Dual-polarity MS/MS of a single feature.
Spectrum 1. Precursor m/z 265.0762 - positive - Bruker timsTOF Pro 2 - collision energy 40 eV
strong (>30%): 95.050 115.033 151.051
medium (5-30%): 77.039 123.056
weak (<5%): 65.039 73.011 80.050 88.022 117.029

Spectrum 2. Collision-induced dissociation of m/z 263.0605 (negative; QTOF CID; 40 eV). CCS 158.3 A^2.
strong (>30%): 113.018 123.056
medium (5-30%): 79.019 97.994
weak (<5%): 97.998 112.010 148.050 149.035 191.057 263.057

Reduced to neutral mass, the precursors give 264.0689 from 265.0762 as [M+H]+, 264.0678 from 263.0605 as [M-H]-.
Proposed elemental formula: C11H12N4O2S. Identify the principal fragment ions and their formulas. from the [M+H]+ precursor, 151.051 C7H7N2O2+; 123.056 C6H7N2O+; 115.033 C4H7N2S+. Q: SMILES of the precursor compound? Cc1csc(NC(=O)c2c(C)c(C)n[nH]c2=O)n1.
